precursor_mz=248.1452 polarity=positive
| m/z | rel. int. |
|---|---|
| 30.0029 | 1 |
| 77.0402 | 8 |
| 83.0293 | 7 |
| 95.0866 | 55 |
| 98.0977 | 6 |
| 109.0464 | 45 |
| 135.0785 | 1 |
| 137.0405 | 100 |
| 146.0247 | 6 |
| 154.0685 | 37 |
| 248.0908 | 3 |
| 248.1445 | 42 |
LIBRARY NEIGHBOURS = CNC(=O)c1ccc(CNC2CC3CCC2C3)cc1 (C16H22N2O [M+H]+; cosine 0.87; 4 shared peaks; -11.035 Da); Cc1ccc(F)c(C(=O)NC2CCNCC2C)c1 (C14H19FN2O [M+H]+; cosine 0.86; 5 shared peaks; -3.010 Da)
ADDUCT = [M+H-CH3OH]+
CANDIDATE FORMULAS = C13H23F2NO3 (-1.7 ppm), C16H22FNO2 (+2.4 ppm), C16H25NOS (-5.5 ppm); 10 CHNOPSFCl formulas within 10 ppm
FORMULA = C16H22FNO2
PRECURSOR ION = C15H19FNO+
DIAGNOSTIC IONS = 109.0464 = fluorobenzyl
GROUPS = amide; methoxy; benzene ring; aryl fluoride
NAME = 5-fluoro-N-[4-(methoxymethyl)cyclohexyl]-2-methylbenzamide
SMILES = COCC1CCC(NC(=O)c2cc(F)ccc2C)CC1
INSTRUMENT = Bruker timsTOF Pro 2
COLLISION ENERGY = stepped 20/40/60 eV
CCS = 153.6
